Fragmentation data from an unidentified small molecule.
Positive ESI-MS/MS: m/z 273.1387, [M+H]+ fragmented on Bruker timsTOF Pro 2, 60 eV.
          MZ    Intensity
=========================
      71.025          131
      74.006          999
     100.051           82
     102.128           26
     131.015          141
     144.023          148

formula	C11H20N4O2S
smiles	CC(C)N(C(=O)CSc1n[nH]c(=O)n1C)C(C)C
